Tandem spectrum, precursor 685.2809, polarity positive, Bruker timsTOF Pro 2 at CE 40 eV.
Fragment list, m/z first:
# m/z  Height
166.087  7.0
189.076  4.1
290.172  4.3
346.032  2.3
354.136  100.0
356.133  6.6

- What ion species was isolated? [2M+Na]+
- Formula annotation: C15H25NO5S
- Precursor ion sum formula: C30H50N2NaO10S2+
- Exercise: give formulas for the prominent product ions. 354.136 C15H25NNaO5S+, 166.087 C9H12NO2+
- How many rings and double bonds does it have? 4
- Connectivity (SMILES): COc1cc(C)c(NS(=O)(=O)CC(OC)C(C)C)cc1OC
- Common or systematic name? N-(4,5-dimethoxy-2-methylphenyl)-2-methoxy-3-methylbutane-1-sulfonamide
